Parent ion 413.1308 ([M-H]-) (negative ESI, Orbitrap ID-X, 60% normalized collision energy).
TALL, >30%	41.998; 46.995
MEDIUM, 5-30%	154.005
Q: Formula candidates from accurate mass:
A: C13H26ClF3N2O7 (0.0 ppm), C19H27ClN2O4S (+0.2 ppm), C11H24FN8O4PS (+4.3 ppm); 93 CHNOPSFCl formulas within 5 ppm
Q: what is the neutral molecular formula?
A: C19H27ClN2O4S
Q: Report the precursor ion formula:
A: C19H26ClN2O4S-
Q: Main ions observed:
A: 46.995 CH3S-, 41.998 CNO-
Q: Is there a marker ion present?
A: 41.998 = cyanate
Q: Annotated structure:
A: COC(=O)C(CCSC)NC(=O)C(CC(C)C)NC(=O)c1ccc(Cl)cc1
